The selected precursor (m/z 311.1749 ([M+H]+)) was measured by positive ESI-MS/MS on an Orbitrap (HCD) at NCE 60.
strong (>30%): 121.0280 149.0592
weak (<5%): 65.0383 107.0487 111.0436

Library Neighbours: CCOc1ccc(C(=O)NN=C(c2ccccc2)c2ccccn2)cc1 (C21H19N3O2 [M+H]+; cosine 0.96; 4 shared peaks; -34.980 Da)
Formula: C19H22N2O2
Precursor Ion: C19H23N2O2+
Fragments: 149.0592 C9H9O2+; 121.0280 C7H5O2+
Smiles: CCOc1ccc(C(=O)Nc2ccccc2N2CCCC2)cc1
